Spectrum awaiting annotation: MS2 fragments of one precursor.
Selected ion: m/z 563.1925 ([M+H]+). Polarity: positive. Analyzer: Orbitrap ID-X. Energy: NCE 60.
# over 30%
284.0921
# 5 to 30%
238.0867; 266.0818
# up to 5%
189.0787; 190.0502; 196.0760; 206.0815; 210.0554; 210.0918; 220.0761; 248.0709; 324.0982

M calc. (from [M+H]+): 563.1925 - 1.0073 = 562.1852 Da
Candidate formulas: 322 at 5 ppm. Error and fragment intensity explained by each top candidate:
C32H26N4O6 0.0 ppm, 100%
C15H29F6N8O6P +0.1 ppm, 100%
C23H28FN8O6P -0.2 ppm, 100%
Parsimony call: C32H26N4O6 (0.0 ppm, RDBE 22) beats C15H29F6N8O6P, which covers the fragments equally but needs more heteroatom kinds.
Taking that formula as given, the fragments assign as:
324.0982 C17H14N3O4+, loss of C15H13NO2
266.0818 C16H12NO3+, loss of C16H15N3O3
238.0867 C15H12NO2+, loss of C17H15N3O4
210.0918 C14H12NO+, loss of C18H15N3O5
206.0815 C11H12NO3+, loss of C21H15N3O3
190.0502 C10H8NO3+, loss of C22H19N3O3
Parts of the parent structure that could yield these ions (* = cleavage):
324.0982 *C(=O)Nc1ccc(Oc2ccnc3cc(OC)c(OC)cc23)cn1
266.0818 *C(=O)c1cc2c(n(-c3ccccc3)c1=O)CCCC2=O
238.0867 *c1cc2c(n(-c3ccccc3)c1=O)CCCC2=O
206.0815 *Oc1ccnc2cc(OC)c(OC)cc12
Taken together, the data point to COc1cc2nccc(Oc3ccc(NC(=O)c4cc5c(n(-c6ccccc6)c4=O)CCCC5=O)nc3)c2cc1OC (C32H26N4O6).
